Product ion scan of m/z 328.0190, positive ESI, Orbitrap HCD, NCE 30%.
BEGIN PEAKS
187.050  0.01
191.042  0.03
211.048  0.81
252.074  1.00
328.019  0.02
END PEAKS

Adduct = [M+H]+
Formula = C13H8F3N3S2
Smiles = Cc1nnc(Sc2ccnc3cc(C(F)(F)F)ccc23)s1
